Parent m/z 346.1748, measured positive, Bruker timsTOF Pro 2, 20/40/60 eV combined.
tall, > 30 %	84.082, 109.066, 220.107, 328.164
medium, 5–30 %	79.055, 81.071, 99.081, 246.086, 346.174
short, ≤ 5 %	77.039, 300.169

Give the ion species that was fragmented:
[M+H]+
Formulas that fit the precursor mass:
C19H24FN3S (+0.1 ppm), C12H24N7O3P (-0.9 ppm), C14H27F3NO3P (-1.6 ppm), C16H22F3N3O2 (+3.2 ppm), C16H28FN3S2 (-9.7 ppm); 46 CHNOPSFCl formulas within 10 ppm
Top-ranked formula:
C16H22F3N3O2
Assign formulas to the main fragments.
328.164 C16H21F3N3O+, 246.086 C10H11F3N3O+, 220.107 C9H13F3N3+, 99.081 C6H11O+, 84.082 C5H10N+, 81.071 C6H9+
Groups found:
amide, alcohol, piperidine, pyrazole, trifluoromethyl
Any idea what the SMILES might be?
O=C(N1CCCC(n2ccc(C(F)(F)F)n2)C1)C1(O)CCCCC1
